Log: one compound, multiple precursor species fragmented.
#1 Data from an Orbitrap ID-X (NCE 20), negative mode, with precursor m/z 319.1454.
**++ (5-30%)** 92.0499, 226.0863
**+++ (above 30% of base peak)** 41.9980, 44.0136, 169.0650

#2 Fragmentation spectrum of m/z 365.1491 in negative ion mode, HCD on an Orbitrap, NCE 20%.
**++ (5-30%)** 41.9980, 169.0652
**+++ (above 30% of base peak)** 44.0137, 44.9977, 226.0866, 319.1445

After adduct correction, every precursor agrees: 320.1527 from 319.1454 as [M-H]-, 320.1509 from 365.1491 as [M+HCOO]-.
From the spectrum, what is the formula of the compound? C20H20N2O2. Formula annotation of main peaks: from the [M+HCOO]- precursor, 319.1445 C20H19N2O2-, 226.0866 C14H12NO2-, 169.0652 C12H9O-, 44.0137 CH2NO-, 41.9980 CNO-. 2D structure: O=C(NCCC(O)c1cccc2ccccc12)Nc1ccccc1.
